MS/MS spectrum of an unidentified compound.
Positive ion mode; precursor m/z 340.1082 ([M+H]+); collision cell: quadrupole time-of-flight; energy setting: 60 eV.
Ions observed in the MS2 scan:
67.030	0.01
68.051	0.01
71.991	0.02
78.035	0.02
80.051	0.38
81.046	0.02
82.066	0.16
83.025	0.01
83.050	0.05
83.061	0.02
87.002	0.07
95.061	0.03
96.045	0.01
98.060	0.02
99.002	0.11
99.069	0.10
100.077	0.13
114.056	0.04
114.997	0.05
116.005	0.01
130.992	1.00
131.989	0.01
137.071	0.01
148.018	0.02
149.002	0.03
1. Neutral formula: C13H17N5O4S
2. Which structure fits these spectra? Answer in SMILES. O=S(=O)(NCC1CCC(c2nc(C3CC3)no2)O1)c1c[nH]cn1
3. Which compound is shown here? N-{[(2R,5S)-5-(3-cyclopropyl-1,2,4-oxadiazol-5-yl)oxolan-2-yl]methyl}-1H-imidazole-4-sulfonamide
